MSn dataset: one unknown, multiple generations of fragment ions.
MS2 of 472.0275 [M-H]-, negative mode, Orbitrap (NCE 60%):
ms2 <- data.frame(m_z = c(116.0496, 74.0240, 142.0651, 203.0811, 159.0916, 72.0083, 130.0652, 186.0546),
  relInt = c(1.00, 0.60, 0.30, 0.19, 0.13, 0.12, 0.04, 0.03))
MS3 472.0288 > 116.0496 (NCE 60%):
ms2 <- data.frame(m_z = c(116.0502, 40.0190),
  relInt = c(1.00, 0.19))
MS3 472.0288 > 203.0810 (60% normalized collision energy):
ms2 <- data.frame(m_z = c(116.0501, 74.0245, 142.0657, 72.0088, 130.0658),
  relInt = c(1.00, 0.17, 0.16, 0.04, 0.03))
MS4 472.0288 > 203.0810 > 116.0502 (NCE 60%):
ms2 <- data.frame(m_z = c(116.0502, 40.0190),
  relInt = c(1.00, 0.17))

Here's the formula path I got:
C22H16Cl2N3O3S- -(C14H10Cl2N2O3S)-> C8H6N-
C22H16Cl2N3O3S- -(C11H5Cl2NOS)-> C11H11N2O2- -(C3H5NO2)-> C8H6N-
{"formula": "C22H17Cl2N3O3S", "smiles": "O=C(Cc1csc(-c2c(Cl)cccc2Cl)n1)NC(Cc1c[nH]c2ccccc12)C(=O)O"}
